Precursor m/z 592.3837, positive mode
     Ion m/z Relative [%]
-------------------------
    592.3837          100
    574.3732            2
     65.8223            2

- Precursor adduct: [M+H]+
- Uncharged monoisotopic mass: 591.3771
- Formula: C33H53NO8
- Which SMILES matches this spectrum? CC1CCC2N(C1)CC1C3CC4C(CC(=O)C5CC(OC6OC(CO)C(O)C(O)C6O)CCC54C)C3CCC1C2(C)O
- What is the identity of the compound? Imperialine 3-beta-D-glucoside
- Organisms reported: Fritillaria eduardii
- Which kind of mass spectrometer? Orbitrap ID-X
- Which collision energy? 20% (normalized)
